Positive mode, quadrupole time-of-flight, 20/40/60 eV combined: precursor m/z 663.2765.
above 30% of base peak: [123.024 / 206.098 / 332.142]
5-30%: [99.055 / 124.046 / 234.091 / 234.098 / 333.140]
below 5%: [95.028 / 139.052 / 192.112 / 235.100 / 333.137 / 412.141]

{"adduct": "[2M+H]+", "formula": "C17H18FN3O3", "fragments": "192.112 C10H14N3O+, 123.024 C7H4FO+, 99.055 C4H7N2O+", "smiles": "N1(C(=O)c2ccccc2F)CCC(C(=O)Nc2cc(C)on2)CC1"}
